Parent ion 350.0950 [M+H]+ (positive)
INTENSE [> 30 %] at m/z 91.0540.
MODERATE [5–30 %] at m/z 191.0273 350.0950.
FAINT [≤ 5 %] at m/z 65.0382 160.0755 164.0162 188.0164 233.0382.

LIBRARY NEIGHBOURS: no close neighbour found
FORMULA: C19H15N3O2S
PRECURSOR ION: C19H16N3O2S+
FRAGMENTS: 191.0273 C9H7N2OS+, 91.0540 C7H7+
SMILES: o1nccc1C(=O)N(Cc1ccccc1)c1nc2c(C)cccc2s1
INSTRUMENT: Orbitrap ID-X
COLLISION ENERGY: stepped or merged NCE 20/30/60
